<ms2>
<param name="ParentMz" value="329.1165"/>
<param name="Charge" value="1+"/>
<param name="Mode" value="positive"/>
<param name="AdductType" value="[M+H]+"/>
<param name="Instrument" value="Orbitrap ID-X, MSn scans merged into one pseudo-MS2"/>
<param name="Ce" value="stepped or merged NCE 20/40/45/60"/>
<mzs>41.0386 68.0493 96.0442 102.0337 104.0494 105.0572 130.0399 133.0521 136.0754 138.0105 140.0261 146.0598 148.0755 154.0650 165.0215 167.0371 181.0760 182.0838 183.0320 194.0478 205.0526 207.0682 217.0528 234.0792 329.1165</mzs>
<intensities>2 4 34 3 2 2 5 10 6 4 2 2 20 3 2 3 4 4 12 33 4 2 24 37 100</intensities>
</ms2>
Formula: C17H17ClN4O. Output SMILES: Cc1nc(N2CC(COc3cccnc3)C2)c(C#N)c(C)c1Cl. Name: 5-chloro-4,6-dimethyl-2-{3-[(pyridin-3-yloxy)methyl]azetidin-1-yl}pyridine-3-carbonitrile.
